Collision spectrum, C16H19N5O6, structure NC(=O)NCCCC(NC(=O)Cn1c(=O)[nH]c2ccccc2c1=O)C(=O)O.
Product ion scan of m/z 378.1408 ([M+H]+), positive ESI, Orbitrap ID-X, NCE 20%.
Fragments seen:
[70.065,0.15] [C4H8N+] [114.055,0.09] [C5H8NO2+] [159.077,0.24] [C6H11N2O3+] [163.050,0.09] [C8H7N2O2+] [203.045,1.00] [C10H7N2O3+] [285.126,0.04] [343.104,0.04] [C16H15N4O5+] [361.114,0.16] [C16H17N4O6+].
